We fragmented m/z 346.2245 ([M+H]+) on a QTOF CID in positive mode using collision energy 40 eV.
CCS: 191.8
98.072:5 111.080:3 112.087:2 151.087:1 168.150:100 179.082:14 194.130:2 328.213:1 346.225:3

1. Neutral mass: 345.2165
2. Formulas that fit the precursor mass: C18H27N5O2 (+2.2 ppm), C16H32N3O3P (-2.6 ppm), C15H31N5O2S (-7.6 ppm), C16H26F3N5 (+9.2 ppm), C23H27N3 (-9.5 ppm); 19 CHNOPSFCl formulas within 10 ppm
3. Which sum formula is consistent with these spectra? C18H27N5O2
4. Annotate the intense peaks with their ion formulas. 179.082 C9H11N2O2+, 168.150 C9H18N3+, 98.072 C4H8N3+
5. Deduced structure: CCc1n[nH]c(=O)c(C(=O)Nc2cc(CC(C)(C)C)nn2C)c1CC
